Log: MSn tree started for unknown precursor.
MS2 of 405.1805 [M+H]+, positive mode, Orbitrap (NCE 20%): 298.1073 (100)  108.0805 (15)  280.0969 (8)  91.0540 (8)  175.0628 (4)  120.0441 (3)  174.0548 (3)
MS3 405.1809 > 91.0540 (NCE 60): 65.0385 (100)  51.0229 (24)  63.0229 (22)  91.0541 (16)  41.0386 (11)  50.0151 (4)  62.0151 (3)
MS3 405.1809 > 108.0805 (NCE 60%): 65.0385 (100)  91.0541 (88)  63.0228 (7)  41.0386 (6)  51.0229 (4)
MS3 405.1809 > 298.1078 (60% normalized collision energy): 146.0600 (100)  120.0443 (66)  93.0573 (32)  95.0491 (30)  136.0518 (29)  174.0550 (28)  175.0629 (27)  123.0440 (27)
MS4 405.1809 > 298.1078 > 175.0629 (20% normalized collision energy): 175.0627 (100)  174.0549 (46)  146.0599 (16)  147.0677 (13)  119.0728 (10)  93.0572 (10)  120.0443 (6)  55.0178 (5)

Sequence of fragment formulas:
C24H25N2O4+ -(C17H18N2O4)-> C7H7+
C24H25N2O4+ -(C17H15NO4)-> C7H10N+
C24H25N2O4+ -(C7H9N)-> C17H16NO4+ -(C7H7O2)-> C10H9NO2+
Elemental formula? C24H24N2O4. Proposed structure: COc1ccc(OC(C)C(=O)Nc2ccccc2C(=O)NCc2ccccc2)cc1.
